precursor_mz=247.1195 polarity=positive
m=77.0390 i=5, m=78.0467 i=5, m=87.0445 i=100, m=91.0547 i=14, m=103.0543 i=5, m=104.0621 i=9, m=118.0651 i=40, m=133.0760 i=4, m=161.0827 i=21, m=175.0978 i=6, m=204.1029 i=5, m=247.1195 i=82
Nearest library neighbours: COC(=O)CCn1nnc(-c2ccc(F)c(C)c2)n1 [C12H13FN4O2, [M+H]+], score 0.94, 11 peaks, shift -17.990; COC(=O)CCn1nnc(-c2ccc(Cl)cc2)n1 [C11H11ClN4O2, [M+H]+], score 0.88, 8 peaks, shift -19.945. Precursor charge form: [M+H]+. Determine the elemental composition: C12H14N4O2. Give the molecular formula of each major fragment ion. 175.0978 C9H11N4+, 161.0827 C8H9N4+, 91.0547 C7H7+, 87.0445 C4H7O2+, 77.0390 C6H5+. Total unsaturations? 8. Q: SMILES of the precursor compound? C(CC(=O)OC)n1nnc(-c2ccc(C)cc2)n1. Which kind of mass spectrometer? Bruker timsTOF Pro 2. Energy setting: 20/40/60 eV combined. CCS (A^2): 156.1.
